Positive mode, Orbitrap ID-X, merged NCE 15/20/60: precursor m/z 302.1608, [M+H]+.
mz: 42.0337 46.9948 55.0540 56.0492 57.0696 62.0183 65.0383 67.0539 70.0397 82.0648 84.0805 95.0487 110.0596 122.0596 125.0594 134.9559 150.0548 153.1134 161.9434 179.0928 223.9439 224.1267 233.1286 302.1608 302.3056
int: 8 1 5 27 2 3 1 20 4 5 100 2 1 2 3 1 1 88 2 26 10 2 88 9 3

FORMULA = C15H19N5O2
SMILES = COc1cccc(NC(=O)N2CCCC2Cn2cncn2)c1
